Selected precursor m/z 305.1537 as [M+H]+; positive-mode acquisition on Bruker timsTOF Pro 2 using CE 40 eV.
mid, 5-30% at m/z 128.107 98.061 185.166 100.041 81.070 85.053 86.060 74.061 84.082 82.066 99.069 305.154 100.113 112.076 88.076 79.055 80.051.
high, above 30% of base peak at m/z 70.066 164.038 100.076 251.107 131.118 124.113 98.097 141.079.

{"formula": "C13H24N2O4S", "groups": "amide; tertiary amine; morpholine", "smiles": "CN(CC1CC1)CC1CN(C(=O)CS(C)(=O)=O)CCO1"}
